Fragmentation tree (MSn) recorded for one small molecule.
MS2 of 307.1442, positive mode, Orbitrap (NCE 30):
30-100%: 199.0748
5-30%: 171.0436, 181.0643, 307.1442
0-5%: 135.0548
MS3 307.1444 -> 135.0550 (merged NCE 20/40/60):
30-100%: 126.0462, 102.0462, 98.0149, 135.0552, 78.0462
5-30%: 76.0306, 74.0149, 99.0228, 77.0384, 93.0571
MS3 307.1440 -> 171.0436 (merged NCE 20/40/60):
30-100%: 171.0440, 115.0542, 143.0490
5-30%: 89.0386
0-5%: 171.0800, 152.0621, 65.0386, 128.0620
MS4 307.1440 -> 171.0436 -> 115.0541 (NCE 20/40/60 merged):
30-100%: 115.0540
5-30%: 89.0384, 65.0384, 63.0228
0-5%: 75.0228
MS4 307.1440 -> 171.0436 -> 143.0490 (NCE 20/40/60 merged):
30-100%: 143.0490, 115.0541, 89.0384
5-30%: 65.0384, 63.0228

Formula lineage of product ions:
C19H19N2O2+ -(C12H12O)-> C7H7N2O+
C19H19N2O2+ -(C8H12N2)-> C11H7O2+ -(C2O2)-> C9H7+
C19H19N2O2+ -(C8H12N2)-> C11H7O2+ -(CO)-> C10H7O+
Question: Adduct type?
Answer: [M+H]+
Question: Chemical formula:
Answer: C19H18N2O2
Question: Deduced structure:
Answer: CCOc1ccc2ccccc2c1C(=O)NCc1cccnc1
